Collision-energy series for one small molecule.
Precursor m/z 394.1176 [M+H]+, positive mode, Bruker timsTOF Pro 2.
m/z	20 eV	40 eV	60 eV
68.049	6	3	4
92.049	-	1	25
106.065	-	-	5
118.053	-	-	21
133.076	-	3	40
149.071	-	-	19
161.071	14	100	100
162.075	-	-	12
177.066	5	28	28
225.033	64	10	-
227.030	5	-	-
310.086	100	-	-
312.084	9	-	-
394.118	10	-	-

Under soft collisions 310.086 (C13H16N3O4S+) leads; under hard collisions 161.071 (C9H9N2O+) leads.
fragments: 310.086 C13H16N3O4S+, 225.033 C9H9N2O3S+, 161.071 C9H9N2O+, 149.071 C8H9N2O+, 133.076 C8H9N2+, 118.053 C7H6N2+
formula: C16H19N5O5S
smiles: c1c(S(=O)(=O)N2CC(O)CC2c2nc(C)no2)ccc2c1n(C)c(=O)n2C
